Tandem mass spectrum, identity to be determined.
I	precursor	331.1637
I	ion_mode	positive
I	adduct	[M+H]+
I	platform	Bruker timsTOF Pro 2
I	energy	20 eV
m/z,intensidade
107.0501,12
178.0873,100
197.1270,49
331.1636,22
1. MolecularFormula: C16H21F3N2O2
2. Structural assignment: CC1(C)CN(CC(F)(F)F)CCN1C(=O)Cc1ccc(O)cc1
